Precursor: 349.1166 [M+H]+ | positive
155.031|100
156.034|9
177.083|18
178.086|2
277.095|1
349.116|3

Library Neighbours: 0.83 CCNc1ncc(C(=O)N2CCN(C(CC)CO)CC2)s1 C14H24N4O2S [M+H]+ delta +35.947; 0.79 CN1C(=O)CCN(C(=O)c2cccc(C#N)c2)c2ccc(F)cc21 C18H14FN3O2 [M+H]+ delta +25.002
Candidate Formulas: C14H21ClN2O6 (+1.5 ppm), C18H15F3N2O2 (+2.2 ppm), C15H17ClN6O2 (-2.4 ppm); 98 CHNOPSFCl formulas within 10 ppm
Formula: C18H15F3N2O2
Precursor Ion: C18H16F3N2O2+
Fragments: 177.083 C10H10FN2+, 155.031 C8H5F2O+
Smiles: Cc1cc(C(=O)N2CCC(=O)N(C)c3cc(F)ccc32)c(F)cc1F
Instrument: Bruker timsTOF Pro 2
Collision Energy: 20 eV
Ccs: 173.0
